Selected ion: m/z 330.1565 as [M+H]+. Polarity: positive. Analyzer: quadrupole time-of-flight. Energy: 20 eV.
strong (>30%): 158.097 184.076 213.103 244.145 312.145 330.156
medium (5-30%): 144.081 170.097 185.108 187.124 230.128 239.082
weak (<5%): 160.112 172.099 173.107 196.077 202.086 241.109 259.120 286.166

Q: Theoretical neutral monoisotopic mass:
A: 329.1488
Q: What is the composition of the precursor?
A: C16H20N5O3+
Q: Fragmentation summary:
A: 312.145 C16H18N5O2+, 187.124 C12H15N2+, 185.108 C12H13N2+, 184.076 C12H10NO+, 144.081 C10H10N+
Q: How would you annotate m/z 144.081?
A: C10H10N+
Q: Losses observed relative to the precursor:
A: H2O (water) to 312.145
Q: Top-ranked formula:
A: C16H19N5O3
Q: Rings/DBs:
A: 10
Q: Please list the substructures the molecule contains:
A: carboxylic acid; urea; benzene ring
Q: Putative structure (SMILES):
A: CCNC(=O)N1CCc2c(cccc2-n2nnc(C(=O)O)c2C)C1
